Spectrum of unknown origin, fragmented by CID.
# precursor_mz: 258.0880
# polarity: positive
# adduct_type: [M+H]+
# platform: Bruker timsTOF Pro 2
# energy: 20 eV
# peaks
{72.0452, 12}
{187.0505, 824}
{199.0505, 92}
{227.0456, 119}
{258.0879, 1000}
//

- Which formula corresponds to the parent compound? C13H11N3O3
- Tentative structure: CNC(=O)Cn1cnc2c(oc3ccccc32)c1=O
